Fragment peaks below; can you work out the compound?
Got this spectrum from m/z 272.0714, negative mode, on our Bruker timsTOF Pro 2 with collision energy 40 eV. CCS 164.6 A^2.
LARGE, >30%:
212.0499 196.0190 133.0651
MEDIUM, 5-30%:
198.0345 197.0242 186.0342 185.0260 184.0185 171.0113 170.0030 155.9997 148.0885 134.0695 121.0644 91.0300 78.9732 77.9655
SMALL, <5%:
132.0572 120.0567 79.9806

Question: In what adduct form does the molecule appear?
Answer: [M-H]-
Question: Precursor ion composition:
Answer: C10H14N3O4S-
Question: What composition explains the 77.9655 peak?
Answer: NO2S-
Question: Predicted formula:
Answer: C10H15N3O4S
Question: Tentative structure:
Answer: CN(c1ccc(S(N)(=O)=O)cn1)C1COCC1O
